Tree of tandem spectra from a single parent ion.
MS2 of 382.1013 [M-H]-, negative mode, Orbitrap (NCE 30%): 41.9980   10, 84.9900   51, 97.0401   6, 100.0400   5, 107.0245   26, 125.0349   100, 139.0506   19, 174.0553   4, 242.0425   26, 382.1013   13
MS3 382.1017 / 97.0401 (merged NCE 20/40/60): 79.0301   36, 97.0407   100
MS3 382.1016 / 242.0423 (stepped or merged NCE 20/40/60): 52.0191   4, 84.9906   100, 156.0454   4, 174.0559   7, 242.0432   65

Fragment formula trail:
C17H15F3N3O4-, minus C13H10F3NO3 gives C4H5N2O-
{"formula": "C17H16F3N3O4", "smiles": "COC(=O)c1cnn(CC(=O)NC2(c3ccc(OC(F)(F)F)cc3)CC2)c1"}
